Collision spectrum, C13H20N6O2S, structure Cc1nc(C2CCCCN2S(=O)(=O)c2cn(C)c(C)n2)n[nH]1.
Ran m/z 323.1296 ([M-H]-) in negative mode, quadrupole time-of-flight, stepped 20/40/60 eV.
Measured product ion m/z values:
strong (>30%): 323.129 174.034
medium (5-30%): 148.087 95.048 77.963
weak (<5%): 132.058
CCS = 191.6
